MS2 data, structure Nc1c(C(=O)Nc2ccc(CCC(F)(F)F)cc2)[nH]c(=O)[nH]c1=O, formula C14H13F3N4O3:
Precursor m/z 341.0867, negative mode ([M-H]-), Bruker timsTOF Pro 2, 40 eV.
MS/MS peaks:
{81.993, 5} {83.025, 41}[C3H3N2O-] {108.021, 4} {109.005, 3} {126.031, 100}[C4H4N3O2-] {152.010, 7}[C5H2N3O3-] {174.036, 5}[C10H5FNO-] {188.070, 20}[C9H9F3N-] {213.063, 4} {214.048, 3}[C10H7F3NO-] {227.080, 18} {243.076, 5} {255.075, 3} {271.070, 4} {296.065, 8}[C13H9F3N3O2-] {298.082, 58}[C13H11F3N3O2-]
CCS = 177.4
